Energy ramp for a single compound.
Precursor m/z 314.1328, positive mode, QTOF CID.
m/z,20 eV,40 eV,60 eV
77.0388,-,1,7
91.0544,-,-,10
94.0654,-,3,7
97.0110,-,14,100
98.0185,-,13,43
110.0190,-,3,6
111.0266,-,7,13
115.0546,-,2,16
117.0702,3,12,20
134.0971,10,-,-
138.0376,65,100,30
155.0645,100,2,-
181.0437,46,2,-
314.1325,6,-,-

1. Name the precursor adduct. [M+H]+
2. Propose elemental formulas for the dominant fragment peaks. 181.0437 C8H9N2OS+, 155.0645 C7H11N2S+, 138.0376 C7H8NS+, 117.0702 C9H9+, 115.0546 C9H7+
3. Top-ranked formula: C17H19N3OS
4. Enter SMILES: c1cccc2c1CC(NC(=O)NCc1nc(C3CC3)cs1)C2
